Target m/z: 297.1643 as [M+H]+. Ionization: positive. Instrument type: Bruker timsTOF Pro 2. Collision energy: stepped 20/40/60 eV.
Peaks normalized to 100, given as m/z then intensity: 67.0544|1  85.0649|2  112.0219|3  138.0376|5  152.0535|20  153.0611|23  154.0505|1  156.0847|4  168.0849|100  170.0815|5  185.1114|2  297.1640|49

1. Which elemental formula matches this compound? C15H24N2O2S
2. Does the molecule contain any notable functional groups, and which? amide, thiazole
3. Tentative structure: CC(C)(C)c1csc(CCNC(=O)C2CCOCC2)n1
